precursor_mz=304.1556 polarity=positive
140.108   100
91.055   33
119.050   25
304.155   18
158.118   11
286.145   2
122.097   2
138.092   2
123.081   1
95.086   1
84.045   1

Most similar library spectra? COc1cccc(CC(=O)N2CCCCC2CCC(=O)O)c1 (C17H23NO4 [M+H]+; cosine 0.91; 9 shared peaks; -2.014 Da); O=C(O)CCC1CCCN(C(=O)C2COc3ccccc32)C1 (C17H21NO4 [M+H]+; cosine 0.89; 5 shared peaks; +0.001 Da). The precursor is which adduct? [M+H]+. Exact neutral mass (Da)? 303.1471. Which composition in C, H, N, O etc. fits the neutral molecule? C17H21NO4. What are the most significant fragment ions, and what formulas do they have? 158.118 C8H16NO2+, 140.108 C8H14NO+, 119.050 C8H7O+, 91.055 C7H7+. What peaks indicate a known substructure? 91.055 = benzyl/tropylium. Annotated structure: c12ccccc1OCC2C(=O)N1CCCCC1CCC(=O)O. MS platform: Bruker timsTOF Pro 2. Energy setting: 20/40/60 eV combined.
